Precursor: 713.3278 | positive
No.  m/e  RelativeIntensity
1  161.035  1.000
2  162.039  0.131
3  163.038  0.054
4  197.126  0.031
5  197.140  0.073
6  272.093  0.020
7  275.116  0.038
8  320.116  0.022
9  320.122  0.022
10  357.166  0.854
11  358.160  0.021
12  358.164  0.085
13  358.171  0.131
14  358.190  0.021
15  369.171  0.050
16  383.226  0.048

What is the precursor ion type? [2M+H]+. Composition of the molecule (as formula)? C17H20N6O3. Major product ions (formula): 357.166 C17H21N6O3+; 197.140 C9H17N4O+; 161.035 C8H5N2O2+. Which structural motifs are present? amide; benzene ring; piperidine; imidazole. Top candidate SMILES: c12ccc(C(=O)N3CCC(c4nc(N(C)C)no4)CC3)cc1[nH]c(=O)[nH]2. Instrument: Bruker timsTOF Pro 2. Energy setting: 40 eV. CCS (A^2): 259.5.
